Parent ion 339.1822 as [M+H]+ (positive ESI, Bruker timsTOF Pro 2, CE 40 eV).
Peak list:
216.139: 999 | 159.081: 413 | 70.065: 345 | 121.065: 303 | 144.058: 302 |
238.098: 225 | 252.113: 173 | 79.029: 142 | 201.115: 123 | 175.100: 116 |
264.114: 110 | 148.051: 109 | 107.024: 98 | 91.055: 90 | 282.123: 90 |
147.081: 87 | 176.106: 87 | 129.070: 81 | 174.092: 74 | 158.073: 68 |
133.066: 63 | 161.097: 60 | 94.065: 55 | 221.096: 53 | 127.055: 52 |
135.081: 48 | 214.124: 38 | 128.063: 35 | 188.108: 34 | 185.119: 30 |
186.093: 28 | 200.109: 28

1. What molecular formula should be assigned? C19H22N4O2
2. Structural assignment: COc1cccc(C2C(NC(=O)c3cnccn3)CCN2C2CC2)c1
